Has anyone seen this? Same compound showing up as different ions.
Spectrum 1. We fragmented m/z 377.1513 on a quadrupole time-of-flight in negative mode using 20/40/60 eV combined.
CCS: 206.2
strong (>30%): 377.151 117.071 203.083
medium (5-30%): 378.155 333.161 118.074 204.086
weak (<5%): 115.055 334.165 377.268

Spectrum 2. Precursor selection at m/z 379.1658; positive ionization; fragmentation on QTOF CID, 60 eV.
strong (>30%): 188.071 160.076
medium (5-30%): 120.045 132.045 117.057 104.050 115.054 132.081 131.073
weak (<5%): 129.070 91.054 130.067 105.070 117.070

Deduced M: 378.1586 from 377.1513 as [M-H]-; 378.1585 from 379.1658 as [M+H]+.
Q: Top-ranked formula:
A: C22H22N2O4
Q: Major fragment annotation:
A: from the [M+H]+ precursor, 188.071 C11H10NO2+, 160.076 C10H10NO+, 132.045 C8H6NO+, 120.045 C7H6NO+, 117.057 C8H7N+
Q: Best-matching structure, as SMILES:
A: C1(=O)CCCN1c1ccc(C(=O)N2CC(C(=O)O)C(c3ccccc3)C2)cc1
